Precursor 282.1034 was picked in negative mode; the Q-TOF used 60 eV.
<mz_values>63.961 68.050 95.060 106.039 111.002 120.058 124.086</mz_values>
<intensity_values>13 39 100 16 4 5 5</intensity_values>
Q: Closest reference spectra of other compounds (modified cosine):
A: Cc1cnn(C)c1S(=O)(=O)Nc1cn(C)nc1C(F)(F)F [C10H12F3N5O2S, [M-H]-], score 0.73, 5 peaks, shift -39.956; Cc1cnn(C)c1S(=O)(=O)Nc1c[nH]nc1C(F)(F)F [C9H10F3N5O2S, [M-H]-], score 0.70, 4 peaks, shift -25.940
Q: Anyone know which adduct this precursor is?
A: [M-H]-
Q: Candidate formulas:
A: C11H14F5N3 (-0.4 ppm), C11H17N5O2S (+1.3 ppm), C8H18FN5O3S (-2.7 ppm), C10H22ClN3O2S (-5.1 ppm), C10H21NO6S (+6.1 ppm); 22 CHNOPSFCl formulas within 10 ppm
Q: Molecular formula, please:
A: C11H17N5O2S
Q: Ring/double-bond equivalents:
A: 6
Q: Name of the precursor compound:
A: N-(3-ethyl-1-methyl-1H-pyrazol-4-yl)-1,4-dimethyl-1H-pyrazole-5-sulfonamide
Q: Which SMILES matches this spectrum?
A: CCc1nn(C)cc1NS(=O)(=O)c1c(C)cnn1C
